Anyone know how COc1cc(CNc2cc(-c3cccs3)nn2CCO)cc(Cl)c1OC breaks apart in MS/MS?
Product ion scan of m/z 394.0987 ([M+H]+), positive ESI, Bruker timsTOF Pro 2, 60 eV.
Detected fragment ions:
strong (>30%): 77.039 107.050 120.021 141.011 185.037
medium (5-30%): 79.054 92.026 135.045 165.036 169.006
CCS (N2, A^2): 197.4
